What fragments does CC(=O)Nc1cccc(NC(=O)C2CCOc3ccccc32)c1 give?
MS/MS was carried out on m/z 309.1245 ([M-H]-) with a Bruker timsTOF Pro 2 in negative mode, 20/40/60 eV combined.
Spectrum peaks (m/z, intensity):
309.125 816, 175.051 856,
159.046 253, 149.072 999,
133.066 379, 133.041 279,
131.050 54, 117.034 24,
107.062 665, 106.043 27
